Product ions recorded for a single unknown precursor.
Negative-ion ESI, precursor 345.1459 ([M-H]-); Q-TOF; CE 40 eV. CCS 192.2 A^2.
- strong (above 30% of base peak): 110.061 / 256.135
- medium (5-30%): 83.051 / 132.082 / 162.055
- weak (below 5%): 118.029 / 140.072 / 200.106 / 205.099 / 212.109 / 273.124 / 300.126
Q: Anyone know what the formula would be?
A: C18H22N2O5
Q: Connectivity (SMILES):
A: CCOc1ccccc1C(=O)N1CCN(C(=O)C2(C(=O)O)CC2)CC1
